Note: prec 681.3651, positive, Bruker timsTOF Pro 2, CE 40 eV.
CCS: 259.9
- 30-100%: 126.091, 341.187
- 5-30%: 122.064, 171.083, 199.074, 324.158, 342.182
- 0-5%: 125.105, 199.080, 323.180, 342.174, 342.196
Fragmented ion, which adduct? [2M+H]+
Molecular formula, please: C20H24N2O3
Connectivity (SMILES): C(=O)(Cc1cccc2ccc(OC)cc12)NC1CCCC(C(N)=O)C1
